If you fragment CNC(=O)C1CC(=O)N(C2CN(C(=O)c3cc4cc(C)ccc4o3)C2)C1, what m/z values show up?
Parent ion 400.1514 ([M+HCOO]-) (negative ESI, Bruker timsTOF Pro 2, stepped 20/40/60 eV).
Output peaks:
mz,intensity
84.046,11
112.040,100
131.050,2
354.147,7
400.150,2
CCS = 201.1
